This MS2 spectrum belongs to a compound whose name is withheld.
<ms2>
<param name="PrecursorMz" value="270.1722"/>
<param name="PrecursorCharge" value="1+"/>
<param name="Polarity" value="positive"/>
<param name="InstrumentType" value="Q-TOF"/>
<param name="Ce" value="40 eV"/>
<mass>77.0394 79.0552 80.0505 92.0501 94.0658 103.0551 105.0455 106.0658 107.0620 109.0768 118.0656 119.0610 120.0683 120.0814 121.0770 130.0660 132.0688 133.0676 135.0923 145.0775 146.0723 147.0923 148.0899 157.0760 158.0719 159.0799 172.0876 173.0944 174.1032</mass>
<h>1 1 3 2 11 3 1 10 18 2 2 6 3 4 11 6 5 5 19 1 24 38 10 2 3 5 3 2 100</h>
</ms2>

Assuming [M+H]+, subtracting the adduct gives 270.1722 - 1.0073 = 269.1649 Da for the neutral.
A 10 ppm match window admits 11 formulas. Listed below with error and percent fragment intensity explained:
C12H20FN5O -1.0 ppm, 50%
C15H19N5 +3.3 ppm, 88%
C14H24ClN3 -3.5 ppm, 32%
C14H23NO4 +8.2 ppm, 14%
C12H23N5S -9.3 ppm, 42%
Of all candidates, C15H19N5 explains the product ions best (+3.3 ppm, RDBE 9).
Peak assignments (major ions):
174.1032 C10H12N3+, loss of C5H8N2
147.0923 C9H11N2+, loss of C6H9N3
146.0723 C8H8N3+, loss of C7H12N2
135.0923 C8H11N2+, loss of C7H9N3
107.0620 C6H7N2+, loss of C9H13N3
Explained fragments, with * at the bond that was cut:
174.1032 *C1CN(c2ncnc3c2CCC3)C1
135.0923 *CC(C*)n1nc(C)cc1C
107.0620 *C(*)n1nc(C)cc1C
Compound: 1-(1-{5H,6H,7H-cyclopenta[d]pyrimidin-4-yl}azetidin-3-yl)-3,5-dimethyl-1H-pyrazole. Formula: C15H19N5. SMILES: Cc1cc(C)n(C2CN(c3ncnc4c3CCC4)C2)n1.
